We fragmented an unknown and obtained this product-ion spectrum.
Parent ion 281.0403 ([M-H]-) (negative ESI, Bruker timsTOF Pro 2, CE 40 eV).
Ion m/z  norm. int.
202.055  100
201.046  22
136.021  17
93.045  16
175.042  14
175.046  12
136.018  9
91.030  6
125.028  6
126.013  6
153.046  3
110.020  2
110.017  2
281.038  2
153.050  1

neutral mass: 282.0474
precursor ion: C12H10FN2O3S-
fragments: 93.045 C5H5N2-, 91.030 C5H3N2-
formula: C12H11FN2O3S
rdbe: 8
smiles: COc1cc(S(=O)(=O)Nc2ccccn2)ccc1F
